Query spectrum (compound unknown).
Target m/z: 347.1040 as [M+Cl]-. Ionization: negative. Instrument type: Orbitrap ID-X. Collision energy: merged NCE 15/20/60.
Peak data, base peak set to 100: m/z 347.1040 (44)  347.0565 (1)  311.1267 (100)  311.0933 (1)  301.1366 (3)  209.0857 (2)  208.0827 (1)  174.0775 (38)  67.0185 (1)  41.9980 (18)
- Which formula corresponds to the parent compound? C15H16N6O2
- Molecular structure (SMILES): Cc1nccn1-c1cc(NCCNC(=O)c2ccco2)ncn1
